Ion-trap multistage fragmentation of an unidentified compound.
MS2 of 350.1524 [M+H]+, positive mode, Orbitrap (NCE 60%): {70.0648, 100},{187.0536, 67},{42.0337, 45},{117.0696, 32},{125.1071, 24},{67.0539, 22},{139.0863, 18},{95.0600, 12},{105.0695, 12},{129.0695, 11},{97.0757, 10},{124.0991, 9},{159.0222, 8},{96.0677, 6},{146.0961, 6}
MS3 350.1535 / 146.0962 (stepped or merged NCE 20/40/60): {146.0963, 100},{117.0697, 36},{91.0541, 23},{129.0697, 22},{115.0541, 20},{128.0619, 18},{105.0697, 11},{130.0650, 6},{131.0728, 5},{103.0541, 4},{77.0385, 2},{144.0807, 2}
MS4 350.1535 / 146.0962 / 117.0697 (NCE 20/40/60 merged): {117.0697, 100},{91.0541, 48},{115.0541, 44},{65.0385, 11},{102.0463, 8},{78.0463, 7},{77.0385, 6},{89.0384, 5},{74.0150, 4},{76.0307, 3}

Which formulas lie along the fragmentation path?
C17H24N3O3S+, minus C7H12N2O3S gives C10H12N+, minus CH3N gives C9H9+
Formula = C17H23N3O3S
Smiles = c1(C)nn(CC)c(C)c1S(=O)(=O)NCC1Cc2ccccc2CO1
